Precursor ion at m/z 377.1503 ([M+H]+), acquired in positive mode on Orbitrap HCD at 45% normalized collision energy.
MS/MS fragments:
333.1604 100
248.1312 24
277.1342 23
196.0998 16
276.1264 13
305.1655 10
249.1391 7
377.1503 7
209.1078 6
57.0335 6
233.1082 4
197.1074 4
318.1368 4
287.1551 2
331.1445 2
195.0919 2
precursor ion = C22H21N2O4+
formula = C22H20N2O4
rdbe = 14
class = Alkaloids and derivatives > Camptothecins
smiles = CCc1c2c(nc3ccccc13)-c1cc3c(c(=O)n1C2)COC(=O)C3(O)CC
name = 7-Ethylcamptothecin
